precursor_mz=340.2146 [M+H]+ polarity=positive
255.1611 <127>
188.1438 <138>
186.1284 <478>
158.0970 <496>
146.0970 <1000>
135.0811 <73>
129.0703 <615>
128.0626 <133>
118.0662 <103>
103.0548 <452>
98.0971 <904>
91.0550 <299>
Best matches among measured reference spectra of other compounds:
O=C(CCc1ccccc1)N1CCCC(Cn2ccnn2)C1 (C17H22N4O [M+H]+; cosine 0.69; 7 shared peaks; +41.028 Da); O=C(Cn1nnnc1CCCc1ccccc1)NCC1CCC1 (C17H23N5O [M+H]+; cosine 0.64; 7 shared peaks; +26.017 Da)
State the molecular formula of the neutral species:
C19H25N5O
RDBE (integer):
10
Proposed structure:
O=C(NC1CC1)C(c1ccccc1)N1CCC(Cn2ccnn2)CC1
MS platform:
Bruker timsTOF Pro 2
Which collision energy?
40 eV
CCS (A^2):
186.1
